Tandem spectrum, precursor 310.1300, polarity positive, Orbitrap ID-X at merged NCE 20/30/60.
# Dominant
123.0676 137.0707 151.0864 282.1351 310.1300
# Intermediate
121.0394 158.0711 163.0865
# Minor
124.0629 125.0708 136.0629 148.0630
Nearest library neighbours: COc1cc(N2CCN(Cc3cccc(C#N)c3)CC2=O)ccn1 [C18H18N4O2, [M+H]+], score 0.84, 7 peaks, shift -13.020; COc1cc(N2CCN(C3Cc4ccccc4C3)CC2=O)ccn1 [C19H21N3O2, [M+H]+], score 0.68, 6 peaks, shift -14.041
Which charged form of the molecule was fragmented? [M+H]+
Give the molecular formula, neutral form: C16H15N5O2
Annotated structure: COc1cc(N2CCN(c3ccc(C#N)cn3)CC2=O)ccn1
